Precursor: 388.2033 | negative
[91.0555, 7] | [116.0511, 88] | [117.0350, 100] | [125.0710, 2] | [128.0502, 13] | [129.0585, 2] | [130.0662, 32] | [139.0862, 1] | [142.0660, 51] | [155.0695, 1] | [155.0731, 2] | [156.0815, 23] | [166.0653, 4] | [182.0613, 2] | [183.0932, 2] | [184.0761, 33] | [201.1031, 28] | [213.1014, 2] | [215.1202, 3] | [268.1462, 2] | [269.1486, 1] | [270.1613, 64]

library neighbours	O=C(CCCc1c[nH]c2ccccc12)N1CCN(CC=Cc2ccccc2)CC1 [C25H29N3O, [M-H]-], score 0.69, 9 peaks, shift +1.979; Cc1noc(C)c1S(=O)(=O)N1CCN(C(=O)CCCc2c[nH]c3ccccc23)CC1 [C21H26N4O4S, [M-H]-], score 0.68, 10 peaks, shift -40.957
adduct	[M-H]-
neutral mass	389.2103
formula	C24H27N3O2
fragments	270.1613 C16H20N3O-; 117.0350 C8H5O-; 116.0511 C8H6N-
smiles	O=C(CCCc1c[nH]c2ccccc12)N1CCN(C(=O)Cc2ccccc2)CC1
instrument	Bruker timsTOF Pro 2
collision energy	60 eV
ccs	190.2
